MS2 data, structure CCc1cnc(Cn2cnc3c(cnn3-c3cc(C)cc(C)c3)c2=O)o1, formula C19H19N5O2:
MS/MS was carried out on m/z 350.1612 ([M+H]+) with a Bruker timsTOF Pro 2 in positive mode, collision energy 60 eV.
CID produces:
# Big peaks, over 30%
82.0653 [C5H8N+]; 110.0604 [C6H8NO+]
# Mid-size peaks, 5 to 30%
67.0421 [C4H5N+]; 68.0500 [C4H6N+]; 80.0499 [C5H6N+]; 83.0490; 105.0705 [C8H9+]; 159.0922; 169.0760; 171.0780; 186.1026; 214.0983
